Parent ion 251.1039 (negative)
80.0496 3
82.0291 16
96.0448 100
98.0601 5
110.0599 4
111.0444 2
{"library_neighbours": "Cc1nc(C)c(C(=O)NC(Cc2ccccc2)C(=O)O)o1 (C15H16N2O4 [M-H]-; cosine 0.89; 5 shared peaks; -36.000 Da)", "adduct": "[M-H]-", "formula": "C12H16N2O4", "smiles": "Cc1nc(C)c(C(=O)NC2(C(=O)O)CCCC2)o1", "instrument": "Bruker timsTOF Pro 2", "collision_energy": "40 eV", "ccs": "175.3"}
